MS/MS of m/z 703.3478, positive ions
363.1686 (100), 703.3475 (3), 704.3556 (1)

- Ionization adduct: [2M+Na]+
- Determine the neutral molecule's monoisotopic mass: 340.1787
- What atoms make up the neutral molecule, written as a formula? C20H24N2O3
- Annotate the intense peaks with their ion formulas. 363.1686 C20H24N2NaO3+
- Instrument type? Bruker timsTOF Pro 2
- Collision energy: 20/40/60 eV combined
- Collision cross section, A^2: 260.0
